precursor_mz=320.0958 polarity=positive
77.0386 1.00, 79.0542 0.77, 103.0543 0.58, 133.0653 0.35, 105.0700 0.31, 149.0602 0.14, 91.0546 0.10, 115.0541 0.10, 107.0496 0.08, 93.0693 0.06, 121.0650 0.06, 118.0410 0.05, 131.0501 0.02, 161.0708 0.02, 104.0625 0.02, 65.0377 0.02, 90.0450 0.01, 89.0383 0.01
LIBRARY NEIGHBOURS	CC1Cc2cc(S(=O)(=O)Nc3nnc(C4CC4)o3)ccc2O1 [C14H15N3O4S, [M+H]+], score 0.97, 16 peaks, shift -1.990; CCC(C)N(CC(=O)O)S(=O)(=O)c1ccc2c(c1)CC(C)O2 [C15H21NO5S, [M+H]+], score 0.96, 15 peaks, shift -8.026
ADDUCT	[M+H]+
NEUTRAL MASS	319.0878
CANDIDATE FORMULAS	C9H23ClN3O3PS (-0.3 ppm), C16H17NO4S (+2.2 ppm), C12H17NO9 (-5.7 ppm), C8H13F4N5O4 (-5.8 ppm); 59 CHNOPSFCl formulas within 10 ppm
FORMULA	C16H17NO4S
SMILES	S(=O)(=O)(NC(C)c1ccccc1)c1ccc2c(c1)OCCO2
NAME	N-(1-phenylethyl)-2,3-dihydro-1,4-benzodioxine-6-sulfonamide
INSTRUMENT	Bruker timsTOF Pro 2
COLLISION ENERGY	60 eV
CCS	174.4
